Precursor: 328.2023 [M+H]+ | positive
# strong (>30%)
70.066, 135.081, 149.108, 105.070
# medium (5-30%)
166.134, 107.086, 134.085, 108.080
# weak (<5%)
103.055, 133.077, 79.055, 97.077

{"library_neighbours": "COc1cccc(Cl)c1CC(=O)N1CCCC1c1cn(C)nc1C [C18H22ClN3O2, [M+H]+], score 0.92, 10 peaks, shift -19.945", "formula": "C19H25N3O2", "fragments": "166.134 C9H16N3+; 149.108 C9H13N2+; 135.081 C9H11O+; 105.070 C8H9+; 70.066 C4H8N+", "diagnostic_ions": "70.066 = pyrrolinium (proline/pyrrolidine immonium)", "smiles": "COc1ccc(C)cc1CC(=O)N1CCCC1c1c(C)n[nH]c1C", "instrument": "Bruker timsTOF Pro 2", "collision_energy": "40 eV", "ccs": "175.4"}
